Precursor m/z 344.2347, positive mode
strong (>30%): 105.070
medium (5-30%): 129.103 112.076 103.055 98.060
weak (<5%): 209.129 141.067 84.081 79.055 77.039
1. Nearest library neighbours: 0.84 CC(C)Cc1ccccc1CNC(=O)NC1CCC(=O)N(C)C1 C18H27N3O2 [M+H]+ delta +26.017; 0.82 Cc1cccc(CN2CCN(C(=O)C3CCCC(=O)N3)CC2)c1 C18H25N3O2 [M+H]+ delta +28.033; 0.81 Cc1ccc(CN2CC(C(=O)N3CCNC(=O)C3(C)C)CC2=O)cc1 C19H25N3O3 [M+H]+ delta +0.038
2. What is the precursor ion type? [M+H]+
3. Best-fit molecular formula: C20H29N3O2
4. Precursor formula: C20H30N3O2+
5. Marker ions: 77.039 = phenyl
6. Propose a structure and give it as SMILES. N(CC1CCC1)(C(=O)NC1CCC(=O)N(C)C1)C(C)c1ccccc1
7. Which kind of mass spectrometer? Bruker timsTOF Pro 2
8. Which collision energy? 40 eV
9. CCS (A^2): 184.3
